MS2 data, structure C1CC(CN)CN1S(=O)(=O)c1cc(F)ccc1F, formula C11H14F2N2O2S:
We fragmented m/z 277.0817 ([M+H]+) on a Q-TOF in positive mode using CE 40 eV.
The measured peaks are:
strong (>30%): 113.020 [C6H3F2+] 141.027 176.982 [C6H3F2O2S+]
medium (5-30%): 82.065 [C5H8N+] 83.073 [C5H9N+] 129.015 260.056 [C11H12F2NO2S+]
weak (<5%): 68.050 [C4H6N+] 101.020 160.987 [C6H3F2OS+] 206.009 [C7H6F2NO2S+]
